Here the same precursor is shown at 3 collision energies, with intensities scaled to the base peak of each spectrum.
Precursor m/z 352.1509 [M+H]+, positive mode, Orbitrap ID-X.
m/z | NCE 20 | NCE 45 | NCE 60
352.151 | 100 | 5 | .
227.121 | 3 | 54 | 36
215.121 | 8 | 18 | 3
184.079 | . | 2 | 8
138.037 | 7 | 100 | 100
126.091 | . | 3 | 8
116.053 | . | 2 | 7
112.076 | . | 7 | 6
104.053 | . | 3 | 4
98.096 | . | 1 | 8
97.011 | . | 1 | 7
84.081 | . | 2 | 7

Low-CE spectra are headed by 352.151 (C17H26N3OS2+); high-CE spectra are headed by 138.037 (C7H8NS+).
1. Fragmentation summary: 227.121 C11H19N2OS+, 215.121 C10H19N2OS+, 138.037 C7H8NS+
2. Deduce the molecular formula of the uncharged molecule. C17H25N3OS2
3. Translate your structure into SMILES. O=C(C1CCCN(Cc2nc3c(s2)CCC3)C1)N1CCSCC1
